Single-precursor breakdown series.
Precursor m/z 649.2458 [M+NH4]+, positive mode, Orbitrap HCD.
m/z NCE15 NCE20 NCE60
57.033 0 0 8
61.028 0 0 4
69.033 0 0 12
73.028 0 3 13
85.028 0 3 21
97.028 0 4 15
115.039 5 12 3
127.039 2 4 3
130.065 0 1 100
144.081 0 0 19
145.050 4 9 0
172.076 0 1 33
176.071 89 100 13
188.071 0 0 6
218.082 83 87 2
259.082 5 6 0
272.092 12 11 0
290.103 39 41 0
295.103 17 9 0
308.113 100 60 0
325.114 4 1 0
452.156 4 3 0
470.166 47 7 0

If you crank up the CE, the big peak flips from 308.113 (C15H18NO6+) to 130.065 (C9H8N+).
{"fragments": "470.166 C21H28NO11+; 308.113 C15H18NO6+; 295.103 C11H19O9+; 290.103 C15H16NO5+; 272.092 C15H14NO4+; 218.082 C12H12NO3+; 176.071 C10H10NO2+; 172.076 C11H10NO+", "formula": "C27H37NO16", "class": "Organoheterocyclic compounds > Indoles and derivatives > Indolyl carboxylic acids and derivatives", "smiles": "O=C(O)Cc1cn(C2OCC(OC3OC(CO)C(O)C(O)C3O)C(O)C2OC2OC(CO)C(O)C(O)C2O)c2ccccc12"}
